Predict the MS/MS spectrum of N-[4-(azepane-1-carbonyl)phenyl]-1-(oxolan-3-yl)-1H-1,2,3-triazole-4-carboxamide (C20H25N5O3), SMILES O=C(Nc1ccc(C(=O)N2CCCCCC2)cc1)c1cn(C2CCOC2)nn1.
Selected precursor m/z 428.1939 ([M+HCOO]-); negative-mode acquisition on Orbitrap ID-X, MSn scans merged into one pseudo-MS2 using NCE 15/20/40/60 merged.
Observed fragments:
strong (>30%): 44.9977 217.1344 [C13H17N2O-] 241.1344 354.1818 382.1876 [C20H24N5O3-]
medium (5-30%): 61.9878 92.0506 [C6H6N-] 115.0428 [C8H5N-]
weak (<5%): 41.9983 [CNO-] 91.0427 [C6H5N-] 110.0611 [C6H8NO-] 138.0671 [C6H8N3O-] 282.1244 283.1324
